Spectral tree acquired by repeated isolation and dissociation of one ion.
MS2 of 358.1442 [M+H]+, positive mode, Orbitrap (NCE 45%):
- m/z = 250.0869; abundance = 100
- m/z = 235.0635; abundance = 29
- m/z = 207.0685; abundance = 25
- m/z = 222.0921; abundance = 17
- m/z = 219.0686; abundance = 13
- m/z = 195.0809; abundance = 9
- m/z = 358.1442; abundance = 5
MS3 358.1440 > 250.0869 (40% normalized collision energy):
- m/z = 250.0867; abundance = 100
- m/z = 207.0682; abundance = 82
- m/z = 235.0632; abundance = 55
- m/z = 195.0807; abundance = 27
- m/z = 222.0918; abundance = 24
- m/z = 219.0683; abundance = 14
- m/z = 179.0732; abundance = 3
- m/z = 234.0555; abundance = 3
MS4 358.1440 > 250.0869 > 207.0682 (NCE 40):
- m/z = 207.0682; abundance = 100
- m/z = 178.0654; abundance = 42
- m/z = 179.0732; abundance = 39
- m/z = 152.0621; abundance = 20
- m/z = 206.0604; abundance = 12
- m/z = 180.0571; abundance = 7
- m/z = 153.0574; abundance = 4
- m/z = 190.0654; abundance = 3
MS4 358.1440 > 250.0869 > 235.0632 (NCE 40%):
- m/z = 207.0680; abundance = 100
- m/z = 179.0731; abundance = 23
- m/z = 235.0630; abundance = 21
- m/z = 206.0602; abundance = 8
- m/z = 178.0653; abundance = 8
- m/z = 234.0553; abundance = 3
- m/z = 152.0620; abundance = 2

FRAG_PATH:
C23H20NO3+ -(C7H8O)-> C16H12NO2+ -(C2H3O)-> C14H9NO+
C23H20NO3+ -(C7H8O)-> C16H12NO2+ -(CH3)-> C15H9NO2+
Question: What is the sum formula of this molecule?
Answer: C23H19NO3
Question: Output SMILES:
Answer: COc1ccc(C(=C2C(=O)Nc3ccccc32)c2ccc(OC)cc2)cc1
